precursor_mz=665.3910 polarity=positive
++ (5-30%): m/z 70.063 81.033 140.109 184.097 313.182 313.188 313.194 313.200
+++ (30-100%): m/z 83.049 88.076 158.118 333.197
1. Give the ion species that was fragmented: [2M+H]+
2. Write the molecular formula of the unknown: C16H26F2N2O3
3. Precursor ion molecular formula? C32H53F4N4O6+
4. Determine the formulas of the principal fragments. 140.109 C8H14NO+; 88.076 C4H10NO+; 83.049 C5H7O+
5. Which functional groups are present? urea; morpholine
6. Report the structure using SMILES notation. CC1CN(C(=O)NCC2CCC(F)(F)CC2)CC2(CCOC2)O1
7. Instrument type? Bruker timsTOF Pro 2
8. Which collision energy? 60 eV
9. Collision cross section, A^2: 258.2
